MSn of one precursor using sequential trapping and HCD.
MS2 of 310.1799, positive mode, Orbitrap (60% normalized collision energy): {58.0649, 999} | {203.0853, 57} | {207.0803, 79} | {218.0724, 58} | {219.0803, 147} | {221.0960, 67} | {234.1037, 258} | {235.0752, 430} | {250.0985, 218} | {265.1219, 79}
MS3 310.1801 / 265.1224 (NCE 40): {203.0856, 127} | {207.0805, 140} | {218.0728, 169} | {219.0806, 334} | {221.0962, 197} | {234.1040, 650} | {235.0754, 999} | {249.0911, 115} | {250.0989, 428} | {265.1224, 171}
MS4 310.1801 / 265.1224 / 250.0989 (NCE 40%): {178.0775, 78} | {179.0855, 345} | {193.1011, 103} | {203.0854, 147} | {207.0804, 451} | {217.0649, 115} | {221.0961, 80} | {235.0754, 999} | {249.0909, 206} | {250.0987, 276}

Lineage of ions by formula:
C20H24NO2+, minus C2H7N gives C18H17O2+, minus CH3 gives C17H14O2+
- Which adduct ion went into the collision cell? [M]+
- Chemical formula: C20H24NO2+
- Which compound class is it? Aporphines
- Structure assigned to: N-Methylnuciferine
- Annotation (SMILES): c12ccccc1CC1c3c(cc(OC)c(OC)c3-2)CC[N+]1(C)C
